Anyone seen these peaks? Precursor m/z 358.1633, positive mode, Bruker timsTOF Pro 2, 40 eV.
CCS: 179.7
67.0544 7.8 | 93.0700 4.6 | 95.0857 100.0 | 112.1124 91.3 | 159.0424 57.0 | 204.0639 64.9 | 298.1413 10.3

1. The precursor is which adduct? [M+H]+
2. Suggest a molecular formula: C18H22F3NO3
3. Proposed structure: COC(=O)C1(CNC(=O)Cc2ccc(C(F)(F)F)cc2)CCCCC1
